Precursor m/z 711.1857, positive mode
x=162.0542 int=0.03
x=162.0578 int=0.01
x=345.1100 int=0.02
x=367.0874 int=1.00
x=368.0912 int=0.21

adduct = [2M+Na]+
neutral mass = 344.0984
formula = C15H15F3N2O4
precursor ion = C30H30F6N4NaO8+
smiles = CNC(=O)c1cccc(C(=O)N2CC(C(=O)O)C(C(F)(F)F)C2)c1
instrument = Bruker timsTOF Pro 2
collision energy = 20/40/60 eV combined
ccs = 245.2
